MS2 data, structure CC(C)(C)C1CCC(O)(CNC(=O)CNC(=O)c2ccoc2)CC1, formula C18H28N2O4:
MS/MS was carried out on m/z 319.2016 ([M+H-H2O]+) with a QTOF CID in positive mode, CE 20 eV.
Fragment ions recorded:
+++ [30-100%]	151.1489 [C11H19+], 152.0352 [C7H6NO3+], 168.1754 [C11H22N+], 169.0615 [C7H9N2O3+], 319.2023 [C18H27N2O3+]
++ [5-30%]	81.0703 [C6H9+], 95.0134 [C5H3O2+], 95.0862 [C7H11+], 124.0402 [C6H6NO2+]
+ [0-5%]	109.1021 [C8H13+]
